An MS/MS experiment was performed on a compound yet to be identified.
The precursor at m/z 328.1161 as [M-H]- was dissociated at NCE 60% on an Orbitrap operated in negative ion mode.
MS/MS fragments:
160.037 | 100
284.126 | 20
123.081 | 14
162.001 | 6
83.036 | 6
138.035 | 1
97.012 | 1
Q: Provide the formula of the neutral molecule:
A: C16H18F3NO3
Q: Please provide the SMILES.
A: O=C(O)CC1(CC(=O)Nc2ccc(C(F)(F)F)cc2)CCCC1
Q: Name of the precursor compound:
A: (1-{2-oxo-2-[4-(trifluoromethyl)anilino]ethyl}cyclopentyl)acetic acid
